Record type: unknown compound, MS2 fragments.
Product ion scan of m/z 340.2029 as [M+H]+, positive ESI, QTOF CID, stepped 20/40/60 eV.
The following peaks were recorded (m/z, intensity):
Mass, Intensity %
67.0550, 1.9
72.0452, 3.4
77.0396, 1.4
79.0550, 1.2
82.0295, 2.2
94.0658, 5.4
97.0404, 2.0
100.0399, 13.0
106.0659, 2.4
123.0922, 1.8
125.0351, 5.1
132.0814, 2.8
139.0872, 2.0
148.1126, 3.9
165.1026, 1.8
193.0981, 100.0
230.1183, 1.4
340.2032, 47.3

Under [M+H]+, neutral M equals 340.2029 - 1.0073 = 339.1956 Da.
Candidates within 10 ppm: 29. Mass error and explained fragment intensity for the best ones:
C17H26FN3O3 -0.6 ppm, 99%
C13H25N9S +0.8 ppm, 80%
C10H26FN9OS -2.6 ppm, 81%
C20H25N3O2 +2.8 ppm, 99%
C17H29N3O2S -7.1 ppm, 98%
Tied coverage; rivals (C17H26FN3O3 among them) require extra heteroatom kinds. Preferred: C20H25N3O2, +2.8 ppm, RDBE 10.
Can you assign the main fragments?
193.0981 C10H13N2O2+, loss of C10H13N
148.1126 C10H14N+, loss of C10H12N2O2
125.0351 C5H5N2O2+, loss of C15H21N
94.0658 C6H8N+, loss of C14H18N2O2
72.0452 C3H6NO+, loss of C17H20N2O
Substructure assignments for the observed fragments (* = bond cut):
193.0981 *C(=O)CCc1nnc(C2CCCC2)o1
148.1126 *N1CC(C)(C)c2ccccc21
125.0351 *C(=O)CCc1nnc(*)o1
Structure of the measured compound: 3-(5-cyclopentyl-1,3,4-oxadiazol-2-yl)-1-(3,3-dimethyl-2,3-dihydro-1H-indol-1-yl)propan-1-one, C20H25N3O2, CC1(C)CN(C(=O)CCc2nnc(C3CCCC3)o2)c2ccccc21.
